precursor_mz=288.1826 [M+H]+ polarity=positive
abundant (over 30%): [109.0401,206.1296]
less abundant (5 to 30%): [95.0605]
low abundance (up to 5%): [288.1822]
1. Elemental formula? C15H21N5O
2. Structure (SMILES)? n1(C)nccc1C(=O)N1CCCCC1Cn1cc(C)cn1
3. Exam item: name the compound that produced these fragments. 2-[(4-methyl-1H-pyrazol-1-yl)methyl]-1-(1-methyl-1H-pyrazole-5-carbonyl)piperidine
4. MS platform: Bruker timsTOF Pro 2
5. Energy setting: 20/40/60 eV combined
6. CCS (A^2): 167.2
